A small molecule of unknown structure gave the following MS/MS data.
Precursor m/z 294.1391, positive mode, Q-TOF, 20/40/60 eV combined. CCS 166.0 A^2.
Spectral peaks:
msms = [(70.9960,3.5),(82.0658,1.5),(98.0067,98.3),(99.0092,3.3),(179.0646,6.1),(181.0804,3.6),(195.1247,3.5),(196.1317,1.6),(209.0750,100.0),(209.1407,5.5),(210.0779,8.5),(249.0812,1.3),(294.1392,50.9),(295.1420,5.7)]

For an [M+H]+ ion, the uncharged species has mass 294.1391 - 1.0073 = 293.1318 Da.
22 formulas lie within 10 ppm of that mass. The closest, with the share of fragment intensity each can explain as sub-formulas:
C10H20FN5O2S -1.2 ppm, 46%
C13H19N5OS +2.7 ppm, 91%
C12H21ClFN3O2 +4.1 ppm, 45%
C13H19N5OS explains the most fragment signal, so it is taken as the formula (+2.7 ppm, 7 rings plus double bonds).
Main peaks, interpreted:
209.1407 C10H17N4O+, loss of C3H3NS
195.1247 C9H15N4O+, loss of C4H5NS
181.0804 C9H13N2S+, loss of C4H7N3O
179.0646 C9H11N2S+, loss of C4H9N3O
98.0067 C4H4NS+, loss of C9H16N4O
Output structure CN(C)c1noc(C2CCN(Cc3cncs3)CC2)n1, formula C13H19N5OS.
